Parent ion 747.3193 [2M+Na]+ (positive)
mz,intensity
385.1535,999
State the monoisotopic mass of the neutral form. 362.1642
Suggest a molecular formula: C19H23FN2O4
Key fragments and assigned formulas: 385.1535 C19H23FN2NaO4+
What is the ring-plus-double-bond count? 9
Instrument: Bruker timsTOF Pro 2
Energy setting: 20 eV
CCS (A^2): 278.6
